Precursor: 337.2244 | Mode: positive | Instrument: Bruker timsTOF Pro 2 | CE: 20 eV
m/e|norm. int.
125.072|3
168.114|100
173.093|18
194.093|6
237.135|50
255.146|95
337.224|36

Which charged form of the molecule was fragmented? [M+H]+
Mass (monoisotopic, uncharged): 336.2161
Formulas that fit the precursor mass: C16H33ClN2O3 (-2.5 ppm), C17H28N4O3 (+2.9 ppm), C11H29N8O2P (+6.0 ppm); 18 CHNOPSFCl formulas within 10 ppm
What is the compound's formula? C17H28N4O3
Which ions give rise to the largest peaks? 255.146 C11H19N4O3+, 237.135 C11H17N4O2+, 168.114 C8H14N3O+
Structure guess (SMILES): O(CCNC(=O)N1CCOC(c2cnn(C)c2)C1)C1CCCCC1
